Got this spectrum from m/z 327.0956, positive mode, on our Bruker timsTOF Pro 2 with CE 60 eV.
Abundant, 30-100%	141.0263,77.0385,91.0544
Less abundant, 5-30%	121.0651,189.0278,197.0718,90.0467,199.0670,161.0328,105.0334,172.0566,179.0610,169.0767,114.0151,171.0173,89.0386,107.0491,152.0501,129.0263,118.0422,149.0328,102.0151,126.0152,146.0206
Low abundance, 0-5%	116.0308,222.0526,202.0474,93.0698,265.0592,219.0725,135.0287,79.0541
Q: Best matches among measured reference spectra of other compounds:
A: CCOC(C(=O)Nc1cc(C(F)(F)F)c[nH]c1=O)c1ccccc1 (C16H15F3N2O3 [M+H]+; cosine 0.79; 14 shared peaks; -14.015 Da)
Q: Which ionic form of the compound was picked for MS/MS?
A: [M+H]+
Q: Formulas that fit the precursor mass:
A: C16H17F2O3P (0.0 ppm), C15H13F3N2O3 (+1.5 ppm), C20H16ClFO (+2.9 ppm), C19H16FO2P (+3.5 ppm), C12H22O6S2 (+7.8 ppm); 80 CHNOPSFCl formulas within 10 ppm
Q: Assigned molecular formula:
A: C15H13F3N2O3
Q: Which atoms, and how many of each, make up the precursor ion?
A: C15H14F3N2O3+
Q: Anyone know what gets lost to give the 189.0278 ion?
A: C8H10O2
Q: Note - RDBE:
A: 9
Q: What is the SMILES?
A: COC(C(=O)Nc1cc(C(F)(F)F)c[nH]c1=O)c1ccccc1
